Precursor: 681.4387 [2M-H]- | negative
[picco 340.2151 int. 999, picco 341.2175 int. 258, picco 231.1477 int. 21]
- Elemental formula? C19H27N5O
- Annotate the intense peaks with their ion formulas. 340.2151 C19H26N5O-
- Enter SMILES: CCc1nc(CN2CCN(C(=O)C(C)(C)c3ccccc3)CC2)n[nH]1
- Instrument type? Bruker timsTOF Pro 2
- Which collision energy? stepped 20/40/60 eV
- CCS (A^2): 263.8
